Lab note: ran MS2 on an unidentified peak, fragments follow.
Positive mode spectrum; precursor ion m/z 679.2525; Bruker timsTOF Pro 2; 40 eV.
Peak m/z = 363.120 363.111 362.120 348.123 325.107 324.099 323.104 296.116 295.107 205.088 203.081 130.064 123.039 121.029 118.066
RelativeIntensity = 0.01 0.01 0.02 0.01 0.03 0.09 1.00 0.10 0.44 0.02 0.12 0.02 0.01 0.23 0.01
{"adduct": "[2M+H]+", "neutral_mass": "339.1219", "precursor_ion": "C36H35N6O8+", "fragments": "295.107 C17H15N2O3+; 203.081 C11H11N2O2+; 121.029 C7H5O2+", "formula": "C18H17N3O4", "rdbe": "12", "groups": "amide, benzene ring", "smiles": "NC(=O)c1ccc(OCC(=O)N2c3ccccc3CC2C(N)=O)cc1"}
